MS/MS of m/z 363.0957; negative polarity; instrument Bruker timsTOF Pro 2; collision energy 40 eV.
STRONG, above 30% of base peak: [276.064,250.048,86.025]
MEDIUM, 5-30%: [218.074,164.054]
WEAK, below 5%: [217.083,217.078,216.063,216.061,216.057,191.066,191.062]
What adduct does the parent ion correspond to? [M-H]-
Monoisotopic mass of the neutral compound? 364.1028
Which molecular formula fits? C16H20N4O2S2
Give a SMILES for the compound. CC1CCc2c(sc3nc(SCCN4CCOC4=O)nc(N)c23)C1
